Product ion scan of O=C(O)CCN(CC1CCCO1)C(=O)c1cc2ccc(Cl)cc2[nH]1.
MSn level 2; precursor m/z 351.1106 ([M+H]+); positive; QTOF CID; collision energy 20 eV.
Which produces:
114.0922/19
156.1027/4
174.1133/100
178.0063/20
182.0823/2
200.0923/5
291.0903/4
333.1010/5
351.1112/79
Ion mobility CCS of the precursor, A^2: 183.7
